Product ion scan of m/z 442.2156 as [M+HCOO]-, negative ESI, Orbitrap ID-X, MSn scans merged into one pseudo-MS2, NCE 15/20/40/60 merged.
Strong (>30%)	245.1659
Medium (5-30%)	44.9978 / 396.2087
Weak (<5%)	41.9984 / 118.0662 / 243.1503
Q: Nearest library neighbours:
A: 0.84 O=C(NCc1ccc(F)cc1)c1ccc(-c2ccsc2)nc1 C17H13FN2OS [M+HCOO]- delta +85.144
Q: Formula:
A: C23H28FN3O2
Q: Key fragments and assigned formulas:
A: 396.2087 C23H27FN3O2-; 245.1659 C15H21N2O-; 243.1503 C15H19N2O-; 41.9984 CNO-
Q: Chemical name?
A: N1-(3-FLUORO-4-METHYLPHENYL)-4-METHYL-N4-[(4-METHYLPHENYL)METHYL]PIPERIDINE-1,4-DICARBOXAMIDE
Q: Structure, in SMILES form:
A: Cc1ccc(CNC(=O)C2(C)CCN(C(=O)Nc3ccc(C)c(F)c3)CC2)cc1
